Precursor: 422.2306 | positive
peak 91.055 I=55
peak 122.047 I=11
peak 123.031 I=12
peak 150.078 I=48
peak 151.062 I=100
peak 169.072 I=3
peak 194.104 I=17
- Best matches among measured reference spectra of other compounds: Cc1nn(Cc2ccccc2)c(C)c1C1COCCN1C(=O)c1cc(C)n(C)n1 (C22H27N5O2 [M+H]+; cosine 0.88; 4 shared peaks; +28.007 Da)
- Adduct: [M+H]+
- How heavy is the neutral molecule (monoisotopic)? 421.2226
- Possible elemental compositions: C11H32FN9O5S (+0.5 ppm), C15H32F4N5O2P (+0.8 ppm), C22H27N7O2 (+1.7 ppm), C26H31NO4 (-4.7 ppm); 81 CHNOPSFCl formulas within 10 ppm
- Elemental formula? C22H27N7O2
- Indicative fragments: 91.055 = benzyl/tropylium
- Compound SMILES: Cc1nn(Cc2ccccc2)c(C)c1C1COCCN1C(=O)c1nc2n(n1)CCCN2
- Instrument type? Bruker timsTOF Pro 2
- Energy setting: 60 eV
- Collision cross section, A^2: 208.6
